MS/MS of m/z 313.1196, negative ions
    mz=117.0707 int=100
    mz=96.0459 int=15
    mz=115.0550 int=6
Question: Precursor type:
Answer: [M-H]-
Question: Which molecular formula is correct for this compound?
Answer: C17H18N2O4
Question: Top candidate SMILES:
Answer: Cc1nc(C)c(C(=O)N2CC(C(=O)O)C(c3ccccc3)C2)o1
Question: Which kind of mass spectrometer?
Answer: Bruker timsTOF Pro 2
Question: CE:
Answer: 40 eV
Question: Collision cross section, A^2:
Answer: 182.8
